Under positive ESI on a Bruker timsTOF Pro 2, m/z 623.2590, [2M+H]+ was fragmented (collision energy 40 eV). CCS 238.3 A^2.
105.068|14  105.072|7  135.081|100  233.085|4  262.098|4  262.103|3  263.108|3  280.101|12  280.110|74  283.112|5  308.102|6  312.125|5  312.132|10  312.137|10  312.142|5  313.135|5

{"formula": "C17H17N3O3", "fragments": "280.110 C16H14N3O2+, 262.098 C16H12N3O+, 135.081 C9H11O+", "groups": "carboxylic acid; methoxy; aniline nitrogen; benzene ring; pyrazole", "smiles": "c1(CNc2ccc3[nH]nc(C(=O)O)c3c2)cccc(COC)c1"}
